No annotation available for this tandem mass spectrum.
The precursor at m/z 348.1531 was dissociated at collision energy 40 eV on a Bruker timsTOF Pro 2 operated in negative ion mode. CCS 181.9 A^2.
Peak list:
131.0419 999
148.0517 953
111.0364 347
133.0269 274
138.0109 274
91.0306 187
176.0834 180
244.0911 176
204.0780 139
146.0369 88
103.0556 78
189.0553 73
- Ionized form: [M-H]-
- What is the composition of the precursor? C18H20F2N3O2-
- From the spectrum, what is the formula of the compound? C18H21F2N3O2
- Can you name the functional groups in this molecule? amide, benzene ring, pyrazole
- Chemical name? 5-(difluoromethyl)-N-[(1-ethyl-3,4-dihydro-1H-2-benzopyran-1-yl)methyl]-1-methyl-1H-pyrazole-4-carboxamide
- Top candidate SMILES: CCC1(CNC(=O)c2cnn(C)c2C(F)F)OCCc2ccccc21
